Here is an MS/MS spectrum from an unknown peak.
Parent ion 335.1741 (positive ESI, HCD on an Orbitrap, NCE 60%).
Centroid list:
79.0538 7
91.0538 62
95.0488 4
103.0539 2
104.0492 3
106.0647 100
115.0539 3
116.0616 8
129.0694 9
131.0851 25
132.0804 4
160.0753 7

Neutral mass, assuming [M+H]+: 335.1741 - 1.0073 = 334.1668 Da.
19 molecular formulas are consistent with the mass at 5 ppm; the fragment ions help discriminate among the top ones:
C14H19FN8O +0.7 ppm, 100%
C16H23ClN6 -1.3 ppm, 95%
C19H21F3N2 +3.4 ppm, 95%
C21H22N2O2 -3.9 ppm, 100%
C17H18N8 +4.1 ppm, 95%
Result: C21H22N2O2 (-3.9 ppm, RDBE 12). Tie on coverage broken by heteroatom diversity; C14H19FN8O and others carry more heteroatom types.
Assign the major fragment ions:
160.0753 C10H10NO+, loss of C11H13NO
131.0851 C10H11+, loss of C11H12N2O2
129.0694 C10H9+, loss of C11H14N2O2
116.0616 C9H8+, loss of C12H15N2O2
106.0647 C7H8N+, loss of C14H15NO2
91.0538 C7H7+, loss of C14H16N2O2; benzyl/tropylium
79.0538 C6H7+, loss of C15H16N2O2
Which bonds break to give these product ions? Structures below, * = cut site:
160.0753 *C1CC(=O)N(c2ccccc2)C1
131.0851 *CC1CC1c1ccccc1
129.0694 *CC1CC1c1ccccc1
116.0616 *C1CC1c1ccccc1
The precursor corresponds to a C21H22N2O2 species with structure c1cccc(C2CC2CNC(=O)C2CC(=O)N(c3ccccc3)C2)c1.
